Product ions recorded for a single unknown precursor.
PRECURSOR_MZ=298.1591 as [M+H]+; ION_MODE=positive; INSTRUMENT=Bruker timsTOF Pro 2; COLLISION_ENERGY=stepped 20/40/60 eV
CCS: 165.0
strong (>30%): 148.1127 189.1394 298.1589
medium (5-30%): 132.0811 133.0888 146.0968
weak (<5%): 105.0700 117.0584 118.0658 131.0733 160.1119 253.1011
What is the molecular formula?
C14H23N3O2S
Structure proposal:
Cc1ccc(N2CCN(S(=O)(=O)N(C)C)CC2)c(C)c1
